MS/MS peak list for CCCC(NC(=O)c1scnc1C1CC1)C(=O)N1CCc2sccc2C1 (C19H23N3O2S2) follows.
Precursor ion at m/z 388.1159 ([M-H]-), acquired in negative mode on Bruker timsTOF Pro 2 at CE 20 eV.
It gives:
peak_mz;RelativeIntensity;annotation
97.0120;10;C5H5S-
124.0220;60;C6H6NS-
249.0704;9;C12H13N2O2S-
263.0856;49;C13H15N2O2S-
388.1167;100;C19H22N3O2S2-
CCS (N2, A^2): 193.3
